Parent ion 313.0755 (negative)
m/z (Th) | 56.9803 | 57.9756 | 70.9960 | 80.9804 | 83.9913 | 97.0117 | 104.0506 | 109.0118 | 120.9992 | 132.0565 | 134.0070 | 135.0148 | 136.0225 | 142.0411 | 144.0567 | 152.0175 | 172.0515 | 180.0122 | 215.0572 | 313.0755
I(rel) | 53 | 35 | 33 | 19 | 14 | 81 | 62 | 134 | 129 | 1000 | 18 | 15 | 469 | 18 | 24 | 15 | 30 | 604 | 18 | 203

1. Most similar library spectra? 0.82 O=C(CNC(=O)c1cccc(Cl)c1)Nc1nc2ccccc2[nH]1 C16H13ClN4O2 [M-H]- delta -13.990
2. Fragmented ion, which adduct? [M-H]-
3. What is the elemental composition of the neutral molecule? C15H14N4O2S
4. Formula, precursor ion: C15H13N4O2S-
5. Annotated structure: C(=O)(CNC(=O)c1sccc1C)Nc1nc2ccccc2[nH]1
6. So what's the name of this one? N-(1H-1,3-BENZODIAZOL-2-YL)-2-[(3-METHYLTHIOPHEN-2-YL)FORMAMIDO]ACETAMIDE
7. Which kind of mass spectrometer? Orbitrap ID-X, MSn scans merged into one pseudo-MS2
8. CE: NCE 20/30/40/60 merged
